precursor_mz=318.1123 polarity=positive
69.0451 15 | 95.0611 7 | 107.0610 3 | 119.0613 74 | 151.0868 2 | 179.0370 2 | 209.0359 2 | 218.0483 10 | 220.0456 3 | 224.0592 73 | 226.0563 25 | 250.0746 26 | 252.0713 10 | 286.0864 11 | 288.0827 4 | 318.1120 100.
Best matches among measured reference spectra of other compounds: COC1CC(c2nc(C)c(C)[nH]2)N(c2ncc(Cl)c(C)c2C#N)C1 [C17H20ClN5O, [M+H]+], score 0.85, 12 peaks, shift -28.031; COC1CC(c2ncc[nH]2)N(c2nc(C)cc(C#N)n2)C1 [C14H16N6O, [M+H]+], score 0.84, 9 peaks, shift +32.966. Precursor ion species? [M+H]+. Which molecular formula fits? C15H16ClN5O. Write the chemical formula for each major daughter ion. 286.0864 C14H13ClN5+; 250.0746 C12H13ClN3O+; 224.0592 C10H11ClN3O+; 119.0613 C7H7N2+; 69.0451 C3H5N2+. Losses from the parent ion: CH4O (methanol) to 286.0864. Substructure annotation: methoxy; nitrile; pyridine; pyrrolidine; imidazole; aryl chloride. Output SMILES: COC1CC(c2ncc[nH]2)N(c2ncc(Cl)c(C)c2C#N)C1. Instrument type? Bruker timsTOF Pro 2. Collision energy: 20 eV. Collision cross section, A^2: 175.5.
